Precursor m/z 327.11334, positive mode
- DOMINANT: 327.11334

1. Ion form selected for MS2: [M+H]+
2. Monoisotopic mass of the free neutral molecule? 326.1062
3. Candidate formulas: C14H14N8S (-0.5 ppm), C13H16ClFN6O (+0.8 ppm), C9H17F2N6O3P (-2.2 ppm), C12H20ClF5O2 (-3.5 ppm), C11H20F2N4OS2 (+4.3 ppm); 34 CHNOPSFCl formulas within 5 ppm
4. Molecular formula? C14H14N8S
5. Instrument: Orbitrap ID-X
6. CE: NCE 20%
